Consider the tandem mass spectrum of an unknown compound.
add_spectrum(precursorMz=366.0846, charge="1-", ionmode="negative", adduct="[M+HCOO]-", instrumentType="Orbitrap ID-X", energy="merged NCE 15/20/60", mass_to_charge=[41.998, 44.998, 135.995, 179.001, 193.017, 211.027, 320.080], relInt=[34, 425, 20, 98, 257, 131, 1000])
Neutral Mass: 321.0880
Precursor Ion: C16H17ClN3O5-
Formula: C15H16ClN3O3
Smiles: O=C(Cn1cnc2cc(Cl)ccc2c1=O)NCC1CCCO1
